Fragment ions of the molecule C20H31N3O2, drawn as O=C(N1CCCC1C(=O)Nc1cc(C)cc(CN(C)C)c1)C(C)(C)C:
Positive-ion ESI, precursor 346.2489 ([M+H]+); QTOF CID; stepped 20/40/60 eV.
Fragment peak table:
70.0655:40 85.0650:57 120.0808:59 154.1232:951 157.0887:53 172.1121:53 182.1182:999 189.1390:132 199.1230:83 200.1086:187 301.1914:62 346.2499:586
Ion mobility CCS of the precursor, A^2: 182.5
